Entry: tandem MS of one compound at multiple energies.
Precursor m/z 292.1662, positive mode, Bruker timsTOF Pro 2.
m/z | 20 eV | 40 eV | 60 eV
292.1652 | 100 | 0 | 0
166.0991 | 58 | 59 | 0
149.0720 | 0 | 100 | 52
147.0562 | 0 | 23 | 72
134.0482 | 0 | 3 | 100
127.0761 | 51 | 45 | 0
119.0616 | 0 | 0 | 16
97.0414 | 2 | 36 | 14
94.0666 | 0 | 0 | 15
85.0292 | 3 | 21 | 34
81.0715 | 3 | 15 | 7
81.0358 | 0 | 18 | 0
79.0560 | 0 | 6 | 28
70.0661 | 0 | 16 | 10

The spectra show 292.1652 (C15H22N3O3+) as the strongest signal at low energy, with 134.0482 (C7H6N2O+) taking its place at high energy.
1. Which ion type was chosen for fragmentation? [M+H]+
2. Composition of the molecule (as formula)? C15H21N3O3
3. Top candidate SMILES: c1cc(O)nnc1C1CCCN1C(=O)CCC1CCCO1
